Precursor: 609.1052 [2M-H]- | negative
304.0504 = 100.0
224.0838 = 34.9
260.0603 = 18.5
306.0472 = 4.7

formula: C14H12ClN3O3
smiles: O=C(O)c1cc(Cl)cc(NC(=O)c2cc(C3CC3)[nH]n2)c1
name: 3-chloro-5-(5-cyclopropyl-1H-pyrazole-3-amido)benzoic acid
instrument: Bruker timsTOF Pro 2
collision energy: 20/40/60 eV combined
ccs: 245.4
